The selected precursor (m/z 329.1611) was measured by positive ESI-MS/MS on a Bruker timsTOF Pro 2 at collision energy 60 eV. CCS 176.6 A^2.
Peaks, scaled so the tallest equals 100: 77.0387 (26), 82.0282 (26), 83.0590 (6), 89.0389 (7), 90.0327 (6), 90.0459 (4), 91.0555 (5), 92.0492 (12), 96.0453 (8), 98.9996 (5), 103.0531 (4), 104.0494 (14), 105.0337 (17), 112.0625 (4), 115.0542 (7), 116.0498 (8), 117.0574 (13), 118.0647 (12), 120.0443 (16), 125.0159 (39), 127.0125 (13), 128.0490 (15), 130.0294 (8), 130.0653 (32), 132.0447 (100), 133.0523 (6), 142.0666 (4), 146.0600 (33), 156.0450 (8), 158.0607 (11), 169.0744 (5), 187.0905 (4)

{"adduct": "[M+H]+", "fragments": "146.0600 C9H8NO+, 132.0447 C8H6NO+, 130.0653 C9H8N+, 82.0282 C4H4NO+, 77.0387 C6H5+", "diagnostic_ions": "105.0337 = benzoyl, 77.0387 = phenyl", "formula": "C17H20N4O3", "name": "N-cyclopropyl-2-{[(1,3-dimethyl-2,6-dioxo-1,2,3,6-tetrahydropyrimidin-4-yl)methyl]amino}benzamide", "smiles": "Cn1c(CNc2ccccc2C(=O)NC2CC2)cc(=O)n(C)c1=O"}
